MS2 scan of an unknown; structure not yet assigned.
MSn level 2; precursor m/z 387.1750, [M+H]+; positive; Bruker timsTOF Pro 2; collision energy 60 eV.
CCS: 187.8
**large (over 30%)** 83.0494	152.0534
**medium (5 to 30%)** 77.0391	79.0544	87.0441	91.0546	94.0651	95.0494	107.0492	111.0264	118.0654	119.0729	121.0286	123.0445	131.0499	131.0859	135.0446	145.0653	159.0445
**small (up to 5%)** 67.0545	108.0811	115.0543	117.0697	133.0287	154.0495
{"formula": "C21H26N2O3S", "smiles": "CN(Cc1nc2c(s1)CCCC2)C(=O)c1ccccc1OCC1CCCO1"}
